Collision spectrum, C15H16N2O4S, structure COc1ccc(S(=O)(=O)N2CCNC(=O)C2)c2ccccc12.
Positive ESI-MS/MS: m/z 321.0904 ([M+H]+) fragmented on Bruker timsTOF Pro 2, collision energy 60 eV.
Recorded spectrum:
88.0312,8 | 91.0546,7 | 99.0547,7 C4H7N2O+ | 101.0390,3 | 102.0457,6 | 113.0380,4 | 114.0470,92 C9H6+ | 115.0544,25 C9H7+ | 117.0699,15 C9H9+ | 127.0548,100 C10H7+ | 128.0620,53 C10H8+ | 129.0696,11 C10H9+ | 130.0423,47 | 142.0416,80 C10H6O+ | 143.0489,3 C10H7O+ | 145.0654,80 C10H9O+ | 157.0305,4 | 157.0653,44 C11H9O+ | 173.0604,36 | 177.0402,3
CCS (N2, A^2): 175.1
